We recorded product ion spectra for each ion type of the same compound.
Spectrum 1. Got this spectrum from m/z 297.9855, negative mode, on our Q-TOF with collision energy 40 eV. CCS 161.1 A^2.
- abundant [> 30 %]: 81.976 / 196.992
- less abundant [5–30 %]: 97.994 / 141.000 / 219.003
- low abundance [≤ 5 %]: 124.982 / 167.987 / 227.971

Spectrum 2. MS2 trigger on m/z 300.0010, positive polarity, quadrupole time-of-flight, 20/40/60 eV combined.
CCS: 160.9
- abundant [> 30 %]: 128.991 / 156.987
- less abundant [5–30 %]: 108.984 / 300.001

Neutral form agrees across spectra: 298.9928 from 297.9855 as [M-H]-, 298.9937 from 300.0010 as [M+H]+.
{"formula": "C11H7ClFN3O2S", "fragments": "from the [M-H]- precursor, 219.003 C10H4FN2OS-; 167.987 C5H2N3O2S-; 81.976 C3NS-", "smiles": "NC(=O)c1cnc(NC(=O)c2ccc(F)cc2Cl)s1"}
